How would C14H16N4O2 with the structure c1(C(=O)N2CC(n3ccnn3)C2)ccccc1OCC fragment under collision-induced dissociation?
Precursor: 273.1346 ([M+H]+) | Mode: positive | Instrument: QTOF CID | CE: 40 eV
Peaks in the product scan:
77.0392 | 89; 91.0546 | 80; 93.0341 | 158; 93.0704 | 95; 103.0547 | 154;
121.0289 | 1000; 121.0652 | 455; 131.0496 | 215; 133.0291 | 21; 149.0601 | 113
CCS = 161.5
